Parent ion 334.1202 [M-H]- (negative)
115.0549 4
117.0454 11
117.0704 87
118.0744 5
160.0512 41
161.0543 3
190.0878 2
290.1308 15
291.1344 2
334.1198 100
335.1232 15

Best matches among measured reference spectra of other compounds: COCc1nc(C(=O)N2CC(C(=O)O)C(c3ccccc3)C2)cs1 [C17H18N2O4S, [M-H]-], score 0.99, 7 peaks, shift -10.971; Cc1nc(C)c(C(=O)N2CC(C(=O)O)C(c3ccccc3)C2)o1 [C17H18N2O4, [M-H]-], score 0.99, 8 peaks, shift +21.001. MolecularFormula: C19H17N3O3. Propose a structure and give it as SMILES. O=C(O)C1CN(C(=O)c2cnn3ccccc23)CC1c1ccccc1. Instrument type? Bruker timsTOF Pro 2. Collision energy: stepped 20/40/60 eV. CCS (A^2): 184.6.
